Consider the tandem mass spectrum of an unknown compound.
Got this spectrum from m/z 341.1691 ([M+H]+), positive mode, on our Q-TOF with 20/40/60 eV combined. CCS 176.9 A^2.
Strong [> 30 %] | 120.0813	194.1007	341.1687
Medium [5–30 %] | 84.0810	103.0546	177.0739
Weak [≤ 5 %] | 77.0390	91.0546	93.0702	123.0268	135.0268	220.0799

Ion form [M+H]+; neutral M computed as 341.1691 - 1.0073 = 340.1618.
47 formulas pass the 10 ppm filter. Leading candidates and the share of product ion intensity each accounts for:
C17H25FN2O2S -0.7 ppm, 100%
C20H24N2OS +2.6 ppm, 100%
C17H28N2OS2 -7.3 ppm, 100%
Fragment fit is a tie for C20H24N2OS and C17H28N2OS2. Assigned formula C20H24N2OS (+2.6 ppm, RDBE 10).
Peak-by-peak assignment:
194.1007 C11H16NS+, loss of C9H9NO
177.0739 C11H13S+, loss of C9H12N2O
120.0813 C8H10N+, loss of C12H15NOS; phenylalanine immonium
103.0546 C8H7+, loss of C12H18N2OS
91.0546 C7H7+, loss of C13H18N2OS; benzyl/tropylium
84.0810 C5H10N+, loss of C15H15NOS
77.0390 C6H5+, loss of C14H20N2OS; phenyl
Substructure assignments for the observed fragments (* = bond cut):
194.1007 *N1CCC(CSc2ccccc2)C1
177.0739 *CCC(C*)CSc1ccccc1
120.0813 *C(N)Cc1ccccc1
103.0546 *C(*)Cc1ccccc1
It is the C20H24N2OS compound drawn as C1CC(CSc2ccccc2)CN1C(=O)C(N)Cc1ccccc1.
